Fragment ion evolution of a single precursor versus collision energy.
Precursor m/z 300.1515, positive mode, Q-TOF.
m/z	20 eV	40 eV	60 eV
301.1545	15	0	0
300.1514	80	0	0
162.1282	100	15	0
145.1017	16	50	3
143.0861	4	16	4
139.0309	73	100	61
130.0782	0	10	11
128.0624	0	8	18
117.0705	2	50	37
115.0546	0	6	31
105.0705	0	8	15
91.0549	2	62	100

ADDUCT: [M+H]+
FRAGMENTS: 162.1282 C11H16N+; 145.1017 C11H13+; 139.0309 C6H4FN2O+; 128.0624 C5H7FN3+; 115.0546 C9H7+
FORMULA: C17H18FN3O
SMILES: O=C(Nc1ccncc1F)N1CCC(Cc2ccccc2)C1
